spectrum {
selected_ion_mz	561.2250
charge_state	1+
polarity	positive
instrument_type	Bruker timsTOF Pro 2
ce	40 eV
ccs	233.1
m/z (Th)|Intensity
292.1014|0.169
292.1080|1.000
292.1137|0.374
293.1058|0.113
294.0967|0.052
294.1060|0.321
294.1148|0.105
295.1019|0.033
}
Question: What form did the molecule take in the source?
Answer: [2M+Na]+
Question: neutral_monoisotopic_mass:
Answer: 269.1183
Question: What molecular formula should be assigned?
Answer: C14H20ClNO2
